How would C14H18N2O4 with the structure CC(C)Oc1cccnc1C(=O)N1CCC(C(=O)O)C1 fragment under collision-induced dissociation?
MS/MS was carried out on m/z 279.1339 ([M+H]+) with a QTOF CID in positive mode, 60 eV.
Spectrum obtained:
66.0340 [96] "C4H4N+" | 67.0179 [23] "C4H3O+" | 69.0335 [45] "C4H5O+"
70.0651 [147] "C4H8N+" | 94.0289 [1000] "C5H4NO+" | 98.0602 [199] "C5H8NO+"
